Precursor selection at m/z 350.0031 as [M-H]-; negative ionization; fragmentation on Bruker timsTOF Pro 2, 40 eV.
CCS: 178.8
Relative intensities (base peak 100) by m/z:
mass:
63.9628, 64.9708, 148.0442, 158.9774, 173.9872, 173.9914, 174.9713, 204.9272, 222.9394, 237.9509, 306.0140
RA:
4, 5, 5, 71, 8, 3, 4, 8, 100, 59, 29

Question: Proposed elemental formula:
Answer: C13H15Cl2NO4S
Question: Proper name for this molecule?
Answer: 1-(4,5-dichloro-2-methylbenzenesulfonyl)piperidine-4-carboxylic acid
Question: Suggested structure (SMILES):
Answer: Cc1cc(Cl)c(Cl)cc1S(=O)(=O)N1CCC(C(=O)O)CC1
